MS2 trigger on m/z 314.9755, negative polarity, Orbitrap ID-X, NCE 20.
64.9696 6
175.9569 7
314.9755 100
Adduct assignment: [M-H]-. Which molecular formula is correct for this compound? C12H10Cl2N2O2S. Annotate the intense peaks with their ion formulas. 64.9696 HO2S-. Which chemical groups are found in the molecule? sulfonamide; benzene ring; pyridine; aryl chloride. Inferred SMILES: O=S(=O)(NCc1ccc(Cl)cc1)c1ccc(Cl)nc1.
